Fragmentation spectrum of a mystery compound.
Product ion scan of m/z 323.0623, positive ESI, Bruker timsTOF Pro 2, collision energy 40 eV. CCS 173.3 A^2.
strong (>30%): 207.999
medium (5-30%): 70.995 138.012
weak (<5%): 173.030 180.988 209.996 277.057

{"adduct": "[M+H]+", "formula": "C15H15ClN2O2S", "smiles": "O=C(O)C1CCCN1Cc1csc(-c2ccc(Cl)cc2)n1"}
